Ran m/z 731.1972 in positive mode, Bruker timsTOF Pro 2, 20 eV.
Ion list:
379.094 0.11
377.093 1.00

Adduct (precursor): [2M+Na]+. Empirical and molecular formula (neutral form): C19H18N2O3S. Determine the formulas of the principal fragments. 377.093 C19H18N2NaO3S+.
